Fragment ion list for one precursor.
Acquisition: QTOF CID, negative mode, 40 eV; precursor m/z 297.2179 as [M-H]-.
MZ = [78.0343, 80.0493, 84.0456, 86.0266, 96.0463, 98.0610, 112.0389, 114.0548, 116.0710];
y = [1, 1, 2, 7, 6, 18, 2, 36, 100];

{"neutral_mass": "298.2256", "precursor_ion": "C16H29N2O3-", "fragments": "116.0710 C5H10NO2-, 114.0548 C5H8NO2-, 98.0610 C5H8NO-, 96.0463 C5H6NO-", "formula": "C16H30N2O3", "rdbe": "3", "groups": "alcohol, urea, pyrrolidine", "smiles": "CC(C)C1CCCC(NC(=O)N2CC(O)CC2CO)CC1"}
